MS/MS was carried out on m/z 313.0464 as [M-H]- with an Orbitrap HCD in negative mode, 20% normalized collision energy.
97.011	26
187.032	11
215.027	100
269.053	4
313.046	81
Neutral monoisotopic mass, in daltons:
314.0548
Which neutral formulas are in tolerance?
C9H15ClF4O5 (-2.3 ppm), C9H11N6O5P (+2.6 ppm), C8H15F5N2OS2 (-2.9 ppm), C16H14N2OS2 (-3.4 ppm); 43 CHNOPSFCl formulas within 5 ppm
From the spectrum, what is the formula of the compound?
C16H14N2OS2
Fragmentation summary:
215.027 C11H7N2OS-; 187.032 C10H7N2S-; 97.011 C5H5S-
Structural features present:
amide; pyridine; thiophene
Report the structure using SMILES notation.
Cc1ccc(C(=O)NCc2cncc(-c3cccs3)c2)s1
